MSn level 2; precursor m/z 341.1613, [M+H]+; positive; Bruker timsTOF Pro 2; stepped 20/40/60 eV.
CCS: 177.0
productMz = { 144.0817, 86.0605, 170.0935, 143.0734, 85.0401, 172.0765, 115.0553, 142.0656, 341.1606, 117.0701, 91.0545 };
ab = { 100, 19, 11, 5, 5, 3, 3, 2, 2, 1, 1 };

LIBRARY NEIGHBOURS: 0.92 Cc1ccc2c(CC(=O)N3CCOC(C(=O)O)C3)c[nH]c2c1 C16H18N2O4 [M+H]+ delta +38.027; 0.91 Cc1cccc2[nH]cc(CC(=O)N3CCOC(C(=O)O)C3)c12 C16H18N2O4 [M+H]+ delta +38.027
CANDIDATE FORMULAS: C18H20N4O3 (+1.4 ppm), C15H24ClF3N2O (+3.2 ppm), C16H25N2O4P (-3.4 ppm), C13H26F2N4S2 (-7.9 ppm); 52 CHNOPSFCl formulas within 10 ppm
FORMULA: C18H20N4O3
SMILES: Cc1nnc(C2COCCN2C(=O)Cc2c[nH]c3c(C)cccc23)o1
